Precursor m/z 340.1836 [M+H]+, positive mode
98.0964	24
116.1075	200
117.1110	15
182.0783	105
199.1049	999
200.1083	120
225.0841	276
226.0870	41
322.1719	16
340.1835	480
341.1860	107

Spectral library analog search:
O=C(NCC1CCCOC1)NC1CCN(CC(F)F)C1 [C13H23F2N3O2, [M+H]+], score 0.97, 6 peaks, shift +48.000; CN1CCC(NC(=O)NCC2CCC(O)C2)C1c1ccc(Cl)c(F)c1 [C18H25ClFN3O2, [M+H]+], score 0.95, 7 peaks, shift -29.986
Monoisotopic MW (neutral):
339.1758
Write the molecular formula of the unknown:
C17H23F2N3O2
For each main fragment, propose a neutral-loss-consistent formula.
225.0841 C11H11F2N2O+, 199.1049 C10H13F2N2+, 116.1075 C6H14NO+
Mass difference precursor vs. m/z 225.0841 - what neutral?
C6H13NO
SMILES:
O=C(NCC1CCCC1O)NC1CCN(c2ccc(F)cc2F)C1
MS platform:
Bruker timsTOF Pro 2
Energy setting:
20 eV
Collision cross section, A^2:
181.2
